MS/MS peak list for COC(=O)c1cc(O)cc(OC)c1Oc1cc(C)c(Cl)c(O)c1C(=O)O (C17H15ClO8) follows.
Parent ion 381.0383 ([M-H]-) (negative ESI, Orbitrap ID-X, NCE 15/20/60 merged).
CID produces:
High (> 30 %): m/z 182.985 [C8H4ClO3-]; 305.021 [C15H10ClO5-]
Mid (5–30 %): m/z 138.995 [C7H4ClO-]; 210.031; 289.997 [C14H7ClO5-]
Low (≤ 5 %): m/z 182.037; 198.032; 221.000; 246.008 [C13H7ClO3-]; 248.995; 262.003 [C13H7ClO4-]; 381.036 [C17H14ClO8-]
